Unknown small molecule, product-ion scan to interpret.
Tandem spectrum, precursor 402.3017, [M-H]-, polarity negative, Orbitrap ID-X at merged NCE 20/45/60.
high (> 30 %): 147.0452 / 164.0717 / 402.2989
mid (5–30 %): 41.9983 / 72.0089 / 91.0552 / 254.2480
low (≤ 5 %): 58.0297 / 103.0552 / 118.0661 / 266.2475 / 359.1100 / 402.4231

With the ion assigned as [M-H]-, the free molecule has mass 402.3017 + 1.0073 = 403.3090.
Mass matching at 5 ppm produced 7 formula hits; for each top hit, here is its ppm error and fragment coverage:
C25H41NO3 +0.8 ppm, 99%
C18H41N7OS -0.9 ppm, 93%
C20H42ClN5O +2.9 ppm, 82%
m/z 72.0089 fits C2H2NO2- from C25H41NO3 but has no sub-formula in C18H41N7OS.
Most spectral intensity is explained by C25H41NO3; it sits at +0.8 ppm with RDBE 6.
Top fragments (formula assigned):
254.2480 C16H32NO-, loss of C9H8O2
164.0717 C9H10NO2-, loss of C16H30O
147.0452 C9H7O2-, loss of C16H33NO
91.0552 C7H7-, loss of C18H33NO3
72.0089 C2H2NO2-, loss of C23H38O
41.9983 CNO-, loss of C24H40O2; cyanate
Everything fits CC(C)CCCCCCCCCCCCC(=O)NC(Cc1ccccc1)C(=O)O, a C25H41NO3 molecule.
Predicted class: Amino acids, peptides, and analogues
